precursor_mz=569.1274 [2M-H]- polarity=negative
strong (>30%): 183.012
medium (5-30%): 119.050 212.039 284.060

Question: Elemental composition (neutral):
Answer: C12H15NO5S
Question: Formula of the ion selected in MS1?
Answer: C24H29N2O10S2-
Question: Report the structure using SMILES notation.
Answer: CC(C(=O)O)N(C)S(=O)(=O)c1ccc2c(c1)CCO2
Question: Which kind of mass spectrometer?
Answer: Bruker timsTOF Pro 2
Question: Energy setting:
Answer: 60 eV
Question: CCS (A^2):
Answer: 217.6
